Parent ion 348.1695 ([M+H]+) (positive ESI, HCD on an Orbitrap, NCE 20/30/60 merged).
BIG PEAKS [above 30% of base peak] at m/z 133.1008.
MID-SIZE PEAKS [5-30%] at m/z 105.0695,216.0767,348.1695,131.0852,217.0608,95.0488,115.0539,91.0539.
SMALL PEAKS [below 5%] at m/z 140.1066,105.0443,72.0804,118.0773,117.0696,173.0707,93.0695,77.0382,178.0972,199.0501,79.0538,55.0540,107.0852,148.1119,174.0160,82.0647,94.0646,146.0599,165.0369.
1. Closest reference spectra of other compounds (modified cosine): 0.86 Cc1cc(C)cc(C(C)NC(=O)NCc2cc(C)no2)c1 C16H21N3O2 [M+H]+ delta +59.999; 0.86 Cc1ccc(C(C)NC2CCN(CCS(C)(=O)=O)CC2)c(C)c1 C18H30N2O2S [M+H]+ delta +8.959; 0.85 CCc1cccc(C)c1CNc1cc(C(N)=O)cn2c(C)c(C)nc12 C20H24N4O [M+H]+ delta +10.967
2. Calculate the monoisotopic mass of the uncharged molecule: 347.1634
3. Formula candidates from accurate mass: C15H26ClN3O4 (+3.0 ppm), C21H21N3O2 (-3.3 ppm), C15H26ClF4NO (-4.8 ppm); 26 CHNOPSFCl formulas within 5 ppm
4. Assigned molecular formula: C21H21N3O2
5. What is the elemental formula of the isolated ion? C21H22N3O2+
6. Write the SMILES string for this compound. Cc1cc(C)cc(C(C)NC(=O)c2ccc(=O)n(-c3ccccc3)n2)c1
